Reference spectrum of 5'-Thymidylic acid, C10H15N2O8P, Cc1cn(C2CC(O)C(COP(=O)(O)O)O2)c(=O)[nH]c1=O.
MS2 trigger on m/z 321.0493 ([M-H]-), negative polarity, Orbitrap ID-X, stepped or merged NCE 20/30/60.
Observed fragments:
	41.9980|12 "CNO-"
	78.9584|100 "O3P-"
	96.9689|22 "H2O4P-"
	125.0349|35 "C5H5N2O2-"
	176.9949|16
	195.0054|59
	225.0546|3
	253.0495|9
	321.0481|71 "C10H14N2O8P-"
